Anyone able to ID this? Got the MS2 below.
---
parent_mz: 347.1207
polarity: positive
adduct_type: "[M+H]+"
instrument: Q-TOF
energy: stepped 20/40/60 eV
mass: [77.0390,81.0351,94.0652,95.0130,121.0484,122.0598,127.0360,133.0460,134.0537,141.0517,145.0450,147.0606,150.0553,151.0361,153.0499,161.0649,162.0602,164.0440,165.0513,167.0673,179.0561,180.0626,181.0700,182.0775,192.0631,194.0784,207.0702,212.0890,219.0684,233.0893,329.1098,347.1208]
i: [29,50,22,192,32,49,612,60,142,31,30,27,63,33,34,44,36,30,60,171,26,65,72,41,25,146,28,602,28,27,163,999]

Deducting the [M+H]+ adduct from the precursor gives 347.1207 - 1.0073 = 346.1134 Da.
Note: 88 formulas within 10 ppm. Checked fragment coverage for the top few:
C9H18F3N6O3P +1.2 ppm, 97%
C18H16F2N2O3 +1.5 ppm, 97%
C15H17F3N2O4 -1.8 ppm, 96%
C12H17F2N6O2P +4.5 ppm, 98%
Tied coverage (C18H16F2N2O3 / C12H17F2N6O2P). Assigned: C18H16F2N2O3 | +1.5 ppm | RDBE 11
Identify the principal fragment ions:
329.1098 C18H15F2N2O2+, loss of water (H2O)
212.0890 C11H12F2NO+, loss of C7H5NO2
194.0784 C11H10F2N+, loss of C7H7NO3
181.0700 C10H9F2N+, loss of C8H8NO3
180.0626 C10H8F2N+, loss of C8H9NO3
167.0673 C10H9F2+, loss of C8H8N2O3
165.0513 C10H7F2+, loss of C8H10N2O3
150.0553 C8H8NO2+, loss of C10H9F2NO
127.0360 C7H5F2+, loss of C11H12N2O3
Identified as OC1CC(c2cc(F)ccc2F)N(Cc2cc(-c3ccco3)on2)C1 (molecular formula C18H16F2N2O3).
